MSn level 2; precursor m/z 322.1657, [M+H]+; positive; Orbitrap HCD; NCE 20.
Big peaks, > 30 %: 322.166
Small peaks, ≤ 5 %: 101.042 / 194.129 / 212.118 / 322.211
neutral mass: 321.1590
precursor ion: C18H20N5O+
fragments: 212.118 C13H14N3+
formula: C18H19N5O
rdbe: 12
groups: aniline nitrogen, benzene ring, pyrimidine
smiles: Cc1ccc(Oc2ccc(Nc3cc(C(C)C)ncn3)cc2)nn1
